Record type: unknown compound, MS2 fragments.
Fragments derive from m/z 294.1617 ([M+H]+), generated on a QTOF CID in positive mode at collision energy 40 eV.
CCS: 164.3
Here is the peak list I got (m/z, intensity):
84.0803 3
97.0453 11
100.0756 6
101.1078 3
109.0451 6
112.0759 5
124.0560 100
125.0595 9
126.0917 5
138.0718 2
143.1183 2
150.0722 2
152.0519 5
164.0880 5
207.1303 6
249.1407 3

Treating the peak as [M+H]+ leaves a neutral of 294.1617 - 1.0073 = 293.1544 Da.
Candidate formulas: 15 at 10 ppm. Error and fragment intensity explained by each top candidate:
C8H20FN9S -0.7 ppm, 70%
C15H20FN3O2 +1.6 ppm, 98%
C8H17F2N9O +6.9 ppm, 93%
C10H23N5O3S +7.7 ppm, 83%
C13H19F4N3 +9.9 ppm, 70%
C15H20FN3O2 accounts for the largest share of fragment intensity and is selected (+1.6 ppm, RDBE 7).
Observed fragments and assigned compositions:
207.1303 C12H16FN2+, loss of C3H5NO2
164.0880 C10H11FN+, loss of C5H10N2O2
152.0519 C8H7FNO+, loss of C7H14N2O
126.0917 C7H12NO+, loss of C8H9FN2O
124.0560 C7H7FN+, loss of C8H14N2O2
112.0759 C6H10NO+, loss of C9H11FN2O
109.0451 C7H6F+, loss of C8H15N3O2; fluorobenzyl
100.0756 C5H10NO+, loss of C10H11FN2O
97.0453 C6H6F+, loss of C9H15N3O2
Fragment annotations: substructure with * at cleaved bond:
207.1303 *C(c1ccc(F)cc1)N1CCCN(*)CC1
152.0519 *C(C(N)=O)c1ccc(F)cc1
126.0917 *CCCN(CC*)C(C)=O
109.0451 *C(*)c1ccc(F)cc1
In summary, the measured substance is CC(=O)N1CCCN(C(C(N)=O)c2ccc(F)cc2)CC1, of composition C15H20FN3O2.
